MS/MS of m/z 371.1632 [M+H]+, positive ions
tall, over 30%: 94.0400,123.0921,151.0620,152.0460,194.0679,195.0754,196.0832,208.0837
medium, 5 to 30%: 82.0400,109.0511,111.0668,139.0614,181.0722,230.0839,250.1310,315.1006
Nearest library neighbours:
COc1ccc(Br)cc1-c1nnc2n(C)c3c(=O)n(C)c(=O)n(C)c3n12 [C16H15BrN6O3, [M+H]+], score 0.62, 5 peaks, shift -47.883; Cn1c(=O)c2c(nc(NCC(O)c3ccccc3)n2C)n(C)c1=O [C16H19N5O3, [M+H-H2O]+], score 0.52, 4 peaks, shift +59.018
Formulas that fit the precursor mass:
C18H19FN6O2 (+1.5 ppm), C21H18N6O (+4.6 ppm), C12H23F5N2O5 (+8.7 ppm), C10H20F2N8O5 (+9.3 ppm); 85 CHNOPSFCl formulas within 10 ppm
Assigned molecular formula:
C18H19FN6O2
What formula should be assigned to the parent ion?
C18H20FN6O2+
Assign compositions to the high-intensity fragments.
315.1006 C14H12FN6O2+
2D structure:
CCCCn1c2c(=O)n(C)c(=O)n(C)c2n2c(-c3ccc(F)cc3)nnc12
Instrument:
Bruker timsTOF Pro 2
Which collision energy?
40 eV
CCS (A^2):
186.4
